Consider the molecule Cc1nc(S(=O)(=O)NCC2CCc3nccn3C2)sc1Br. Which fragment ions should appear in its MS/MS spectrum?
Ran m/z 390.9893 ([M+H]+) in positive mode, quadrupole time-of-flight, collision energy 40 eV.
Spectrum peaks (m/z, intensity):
strong (>30%): 122.0847 214.0653
medium (5-30%): 82.0646 96.0557 121.0770
weak (<5%): 95.0622 135.0932 150.1045 177.9289 190.1355 215.0600
